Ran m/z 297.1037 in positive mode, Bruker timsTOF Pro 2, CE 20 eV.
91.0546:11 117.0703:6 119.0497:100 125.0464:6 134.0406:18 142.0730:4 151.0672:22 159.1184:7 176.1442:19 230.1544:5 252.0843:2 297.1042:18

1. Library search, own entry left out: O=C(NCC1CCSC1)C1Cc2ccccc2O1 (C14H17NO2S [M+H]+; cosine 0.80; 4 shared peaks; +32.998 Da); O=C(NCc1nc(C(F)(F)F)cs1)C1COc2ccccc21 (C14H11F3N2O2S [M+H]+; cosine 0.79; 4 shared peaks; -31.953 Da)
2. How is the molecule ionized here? [M+H]+
3. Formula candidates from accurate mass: C17H13FN2O2 (+1.1 ppm), C9H17FN4O4S (+3.3 ppm), C13H22Cl2O3 (+6.2 ppm), C12H22ClO4P (+6.8 ppm), C15H12F4N2 (+9.3 ppm); 40 CHNOPSFCl formulas within 10 ppm
4. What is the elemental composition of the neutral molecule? C17H13FN2O2
5. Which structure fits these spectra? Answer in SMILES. N#Cc1ccc(CNC(=O)C2COc3ccccc32)c(F)c1
